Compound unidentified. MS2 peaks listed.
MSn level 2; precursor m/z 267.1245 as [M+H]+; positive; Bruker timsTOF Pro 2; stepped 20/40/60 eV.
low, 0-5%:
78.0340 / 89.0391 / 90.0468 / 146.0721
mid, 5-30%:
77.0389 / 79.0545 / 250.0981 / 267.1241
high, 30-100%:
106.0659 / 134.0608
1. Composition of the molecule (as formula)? C15H14N4O
2. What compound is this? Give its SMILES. CN(Cc1ccc(C(N)=O)cc1)c1ccc(C#N)cn1
3. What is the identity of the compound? 4-{[(5-cyanopyridin-2-yl)(methyl)amino]methyl}benzamide
